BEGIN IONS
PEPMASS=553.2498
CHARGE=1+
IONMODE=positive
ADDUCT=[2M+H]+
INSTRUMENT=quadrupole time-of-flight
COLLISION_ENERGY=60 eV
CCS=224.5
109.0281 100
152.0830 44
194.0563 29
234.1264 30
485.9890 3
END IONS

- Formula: C13H16N4O3
- Peak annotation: 152.0830 C7H10N3O+, 109.0281 C6H5O2+
- Total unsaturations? 8
- Canonical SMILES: Cc1cocc1C(=O)N1CCCC(c2nnc(N)o2)C1
